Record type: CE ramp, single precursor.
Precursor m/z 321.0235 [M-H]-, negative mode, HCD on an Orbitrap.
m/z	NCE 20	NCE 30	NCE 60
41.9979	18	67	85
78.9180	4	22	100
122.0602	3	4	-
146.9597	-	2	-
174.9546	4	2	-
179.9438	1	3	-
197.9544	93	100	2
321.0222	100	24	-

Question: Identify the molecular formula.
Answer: C14H15BrN2O2
Question: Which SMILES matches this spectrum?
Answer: C1CC1N1CC(NC(=O)c2ccc(Br)cc2)CC1=O
